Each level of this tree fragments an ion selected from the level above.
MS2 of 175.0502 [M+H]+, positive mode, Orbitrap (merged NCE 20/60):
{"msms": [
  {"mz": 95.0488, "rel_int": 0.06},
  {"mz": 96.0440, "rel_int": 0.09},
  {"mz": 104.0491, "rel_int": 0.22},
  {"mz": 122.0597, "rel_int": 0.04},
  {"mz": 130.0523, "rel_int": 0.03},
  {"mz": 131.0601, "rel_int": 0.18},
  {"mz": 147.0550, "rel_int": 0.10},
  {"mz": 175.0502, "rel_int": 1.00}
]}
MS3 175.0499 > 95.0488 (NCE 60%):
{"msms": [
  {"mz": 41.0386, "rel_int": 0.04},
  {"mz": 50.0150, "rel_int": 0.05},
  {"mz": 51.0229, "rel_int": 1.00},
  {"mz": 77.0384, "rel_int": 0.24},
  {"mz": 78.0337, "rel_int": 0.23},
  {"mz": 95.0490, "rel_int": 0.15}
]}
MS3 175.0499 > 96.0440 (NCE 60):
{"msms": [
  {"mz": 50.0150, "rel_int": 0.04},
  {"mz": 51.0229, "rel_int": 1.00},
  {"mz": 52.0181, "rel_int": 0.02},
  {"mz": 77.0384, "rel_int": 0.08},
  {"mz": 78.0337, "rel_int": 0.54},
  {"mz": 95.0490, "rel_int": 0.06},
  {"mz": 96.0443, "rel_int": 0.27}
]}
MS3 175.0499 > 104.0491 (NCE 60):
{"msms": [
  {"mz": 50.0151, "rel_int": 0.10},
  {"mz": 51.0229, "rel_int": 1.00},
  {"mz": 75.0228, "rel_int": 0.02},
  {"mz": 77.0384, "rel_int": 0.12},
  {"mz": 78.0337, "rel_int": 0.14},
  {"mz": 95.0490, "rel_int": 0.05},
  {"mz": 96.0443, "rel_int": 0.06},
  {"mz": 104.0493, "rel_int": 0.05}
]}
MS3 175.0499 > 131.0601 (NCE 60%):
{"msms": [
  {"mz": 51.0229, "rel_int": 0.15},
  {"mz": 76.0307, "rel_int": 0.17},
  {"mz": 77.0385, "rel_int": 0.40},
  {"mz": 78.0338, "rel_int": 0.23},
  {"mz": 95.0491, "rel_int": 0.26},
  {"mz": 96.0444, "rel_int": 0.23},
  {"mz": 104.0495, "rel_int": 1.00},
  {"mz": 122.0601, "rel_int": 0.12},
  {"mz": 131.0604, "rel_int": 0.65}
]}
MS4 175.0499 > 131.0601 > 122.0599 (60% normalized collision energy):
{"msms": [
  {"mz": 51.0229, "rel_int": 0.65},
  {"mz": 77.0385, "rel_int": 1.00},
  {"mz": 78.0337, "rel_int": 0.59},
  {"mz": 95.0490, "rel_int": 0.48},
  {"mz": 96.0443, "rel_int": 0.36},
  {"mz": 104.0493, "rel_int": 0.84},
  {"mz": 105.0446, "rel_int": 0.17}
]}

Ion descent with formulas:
C9H7N2O2+ -(CO2)-> C8H7N2+
Question: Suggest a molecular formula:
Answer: C9H6N2O2
Question: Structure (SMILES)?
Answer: O=C(O)c1ccnc2ncccc12
Question: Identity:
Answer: 1,8-naphthyridine-4-carboxylic acid
